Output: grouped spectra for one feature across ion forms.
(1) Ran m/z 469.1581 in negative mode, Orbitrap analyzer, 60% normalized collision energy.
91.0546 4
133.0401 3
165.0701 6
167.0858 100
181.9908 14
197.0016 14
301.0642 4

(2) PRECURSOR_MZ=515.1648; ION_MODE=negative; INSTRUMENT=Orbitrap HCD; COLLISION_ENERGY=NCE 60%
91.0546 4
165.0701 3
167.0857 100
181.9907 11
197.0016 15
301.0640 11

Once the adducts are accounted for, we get 470.1654 from 469.1581 as [M-H]-, 470.1666 from 515.1648 as [M+HCOO]-.
Formula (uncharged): C28H26N2O3S
Fragment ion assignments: from the [M+HCOO]- precursor, 301.0640 C15H13N2O3S-
Enter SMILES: c1cc(S(=O)(=O)NCCc2ccccc2)ccc1NC(=O)C(c1ccccc1)c1ccccc1
